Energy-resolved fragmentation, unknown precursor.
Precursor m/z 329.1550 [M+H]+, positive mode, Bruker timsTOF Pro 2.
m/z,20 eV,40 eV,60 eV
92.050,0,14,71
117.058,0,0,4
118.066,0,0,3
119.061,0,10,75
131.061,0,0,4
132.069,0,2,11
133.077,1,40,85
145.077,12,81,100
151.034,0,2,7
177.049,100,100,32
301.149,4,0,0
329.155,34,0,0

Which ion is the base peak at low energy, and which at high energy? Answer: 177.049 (C9H9N2S+) and 145.077 (C9H9N2+), respectively.
1. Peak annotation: 177.049 C9H9N2S+, 145.077 C9H9N2+, 133.077 C8H9N2+, 132.069 C8H8N2+, 119.061 C7H7N2+
2. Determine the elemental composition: C16H20N6S
3. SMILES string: Cc1cccn2cc(CSc3nnnn3C3CCCCC3)nc12
